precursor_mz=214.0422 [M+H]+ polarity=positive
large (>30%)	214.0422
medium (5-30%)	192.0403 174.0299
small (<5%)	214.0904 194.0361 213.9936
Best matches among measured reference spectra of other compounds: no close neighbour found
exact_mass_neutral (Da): 213.0350
Formulas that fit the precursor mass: C8H5F2N3O2 (-0.3 ppm), C13H8ClN (+1.9 ppm), C9H9FNO2P (-2.7 ppm); 5 CHNOPSFCl formulas within 5 ppm
What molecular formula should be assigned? C8H5F2N3O2
SMILES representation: O=C(O)c1c(C(F)F)nc2cnccn12
Which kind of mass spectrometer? Orbitrap ID-X
CE: NCE 20%
